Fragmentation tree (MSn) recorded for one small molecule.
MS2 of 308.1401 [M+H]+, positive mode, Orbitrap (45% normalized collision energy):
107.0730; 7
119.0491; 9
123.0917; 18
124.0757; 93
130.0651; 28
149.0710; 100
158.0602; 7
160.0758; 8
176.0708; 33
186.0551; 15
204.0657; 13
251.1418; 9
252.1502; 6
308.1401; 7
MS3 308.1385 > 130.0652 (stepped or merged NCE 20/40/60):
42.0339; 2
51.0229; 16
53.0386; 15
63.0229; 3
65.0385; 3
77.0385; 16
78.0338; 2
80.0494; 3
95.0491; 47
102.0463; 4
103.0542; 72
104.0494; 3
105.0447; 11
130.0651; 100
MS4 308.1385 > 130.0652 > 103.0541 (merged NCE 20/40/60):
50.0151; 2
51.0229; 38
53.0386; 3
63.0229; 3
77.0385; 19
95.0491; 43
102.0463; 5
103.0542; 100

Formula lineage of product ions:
C18H18N3O2+ -(C9H10N2O2)-> C9H8N+ -(CHN)-> C8H7+
Q: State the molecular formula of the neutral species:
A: C18H17N3O2
Q: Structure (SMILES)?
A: Cc1ccc(-c2ocnc2C(=O)Nc2cc(C)nc(C)c2)cc1
